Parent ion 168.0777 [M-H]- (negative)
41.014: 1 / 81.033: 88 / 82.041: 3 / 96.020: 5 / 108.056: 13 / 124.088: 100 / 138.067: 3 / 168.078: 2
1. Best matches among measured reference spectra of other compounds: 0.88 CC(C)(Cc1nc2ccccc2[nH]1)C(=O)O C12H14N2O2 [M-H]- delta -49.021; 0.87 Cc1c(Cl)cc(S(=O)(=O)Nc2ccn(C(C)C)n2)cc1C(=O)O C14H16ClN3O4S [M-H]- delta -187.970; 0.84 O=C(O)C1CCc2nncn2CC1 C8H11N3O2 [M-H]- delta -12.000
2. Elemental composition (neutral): C7H11N3O2
3. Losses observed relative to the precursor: CH2O (formaldehyde) to 138.067; CO2 (carbon dioxide) to 124.088
4. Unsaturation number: 4
5. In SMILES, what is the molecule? C(=O)(O)C(c1ncn[nH]1)C(C)C
6. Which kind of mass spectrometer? Orbitrap ID-X, MSn scans merged into one pseudo-MS2
7. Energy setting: stepped or merged NCE 15/20/40/60
